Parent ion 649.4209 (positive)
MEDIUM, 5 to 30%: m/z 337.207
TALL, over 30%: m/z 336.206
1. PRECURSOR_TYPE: [2M+Na]+
2. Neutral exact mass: 313.2154
3. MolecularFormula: C19H27N3O
4. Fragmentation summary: 336.206 C19H27N3NaO+
5. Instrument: Bruker timsTOF Pro 2
6. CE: 20/40/60 eV combined
